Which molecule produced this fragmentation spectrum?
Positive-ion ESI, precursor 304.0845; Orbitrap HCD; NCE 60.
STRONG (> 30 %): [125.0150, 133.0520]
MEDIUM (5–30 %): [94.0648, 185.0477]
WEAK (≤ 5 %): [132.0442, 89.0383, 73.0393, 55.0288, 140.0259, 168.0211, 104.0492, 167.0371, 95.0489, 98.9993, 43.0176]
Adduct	[M+H]+
Neutral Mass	303.0775
Precursor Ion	C15H15ClN3O2+
Fragments	185.0477 C8H10ClN2O+, 132.0442 C8H6NO+, 125.0150 C7H6Cl+, 94.0648 C6H8N+
Diagnostic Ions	125.0150 = chlorobenzyl
Formula	C15H14ClN3O2
Rdbe	10
Groups	amide; urea; benzene ring; aryl chloride
Smiles	O=C(Cc1ccccc1Cl)NNC(=O)Nc1ccccc1
